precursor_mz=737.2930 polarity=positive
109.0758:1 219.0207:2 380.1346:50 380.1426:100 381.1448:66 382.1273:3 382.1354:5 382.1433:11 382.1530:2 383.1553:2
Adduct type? [2M+Na]+. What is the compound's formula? C19H23N3O2S. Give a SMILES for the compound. O=C(C1CCCO1)N1CCN(Cc2csc(-c3ccccc3)n2)CC1. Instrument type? Bruker timsTOF Pro 2. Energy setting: 60 eV. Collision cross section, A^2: 258.9.
